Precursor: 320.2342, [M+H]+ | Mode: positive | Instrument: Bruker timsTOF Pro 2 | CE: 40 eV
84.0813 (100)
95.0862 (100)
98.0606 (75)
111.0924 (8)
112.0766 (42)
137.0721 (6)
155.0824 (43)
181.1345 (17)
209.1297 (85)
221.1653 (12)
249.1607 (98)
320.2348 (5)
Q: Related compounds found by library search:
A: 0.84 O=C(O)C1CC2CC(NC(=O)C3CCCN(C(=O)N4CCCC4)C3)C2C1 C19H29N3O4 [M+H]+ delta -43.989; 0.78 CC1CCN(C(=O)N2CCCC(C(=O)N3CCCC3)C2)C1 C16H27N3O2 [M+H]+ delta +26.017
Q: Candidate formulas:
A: C15H30FN3O3 (-0.6 ppm), C17H34ClNO2 (-2.8 ppm), C18H29N3O2 (+3.0 ppm), C15H33N3O2S (-7.6 ppm), C13H27F2N7 (-8.4 ppm); 10 CHNOPSFCl formulas within 10 ppm
Q: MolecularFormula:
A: C18H29N3O2
Q: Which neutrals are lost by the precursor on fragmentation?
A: C4H9N (pyrrolidine) to 249.1607
Q: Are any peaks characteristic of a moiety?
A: 84.0813 = tetrahydropyridinium (piperidine type)
Q: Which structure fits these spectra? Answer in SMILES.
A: O=C(NC1CC2CCC1C2)C1CCCN(C(=O)N2CCCC2)C1
